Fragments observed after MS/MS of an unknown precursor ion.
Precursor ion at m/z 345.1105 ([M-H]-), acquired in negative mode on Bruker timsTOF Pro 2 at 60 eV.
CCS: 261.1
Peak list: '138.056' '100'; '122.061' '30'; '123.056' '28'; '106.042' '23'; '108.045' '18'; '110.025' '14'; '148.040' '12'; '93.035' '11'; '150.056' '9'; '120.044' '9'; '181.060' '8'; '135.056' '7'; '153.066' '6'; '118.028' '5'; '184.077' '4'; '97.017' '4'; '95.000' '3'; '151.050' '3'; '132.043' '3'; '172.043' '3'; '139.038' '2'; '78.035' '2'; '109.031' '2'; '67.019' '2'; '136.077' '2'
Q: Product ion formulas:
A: 148.040 C8H6NO2-, 135.056 C7H7N2O-, 123.056 C6H7N2O-, 122.061 C7H8NO-, 110.025 C5H4NO2-, 108.045 C6H6NO-, 106.042 C7H6O-, 93.035 C6H5O-
Q: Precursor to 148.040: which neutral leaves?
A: C9H11NO4
Q: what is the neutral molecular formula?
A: C17H18N2O6
Q: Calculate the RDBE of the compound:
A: 10
Q: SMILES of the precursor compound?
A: O=C(O)COc1cccc(CNC(=O)c2ncoc2C2CCCO2)c1
